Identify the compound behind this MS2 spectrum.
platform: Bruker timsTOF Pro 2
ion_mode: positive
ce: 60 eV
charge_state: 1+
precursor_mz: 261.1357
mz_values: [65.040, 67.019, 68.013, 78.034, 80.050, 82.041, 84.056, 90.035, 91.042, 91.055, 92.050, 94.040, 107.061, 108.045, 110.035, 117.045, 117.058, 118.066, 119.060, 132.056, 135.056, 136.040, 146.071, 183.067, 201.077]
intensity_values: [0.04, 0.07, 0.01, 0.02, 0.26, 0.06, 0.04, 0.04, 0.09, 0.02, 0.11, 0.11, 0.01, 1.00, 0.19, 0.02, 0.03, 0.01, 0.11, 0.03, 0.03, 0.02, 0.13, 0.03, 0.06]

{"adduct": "[M+H]+", "fragments": "110.035 C4H4N3O+; 108.045 C6H6NO+; 80.050 C5H6N+", "formula": "C13H16N4O2", "smiles": "n1ccc(NC(=O)c2cc(C)nc(O)c2)n1C(C)C"}
